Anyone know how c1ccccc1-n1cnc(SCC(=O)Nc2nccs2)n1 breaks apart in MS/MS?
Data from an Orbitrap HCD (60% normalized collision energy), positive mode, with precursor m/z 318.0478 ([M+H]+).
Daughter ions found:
59.9901:22[CH2NS+] 87.0010:144 91.0541:51 95.0490:71 101.0166:629[C3H5N2S+] 104.0493:999 105.0446:29 119.0603:52 131.0602:88 132.0681:174 136.0215:76 146.0711:51[C8H8N3+] 161.0167:164[C8H5N2S+] 162.0245:145 163.0324:541 178.0433:29[C8H8N3S+] 190.0433:553[C9H8N3S+] 208.0540:115
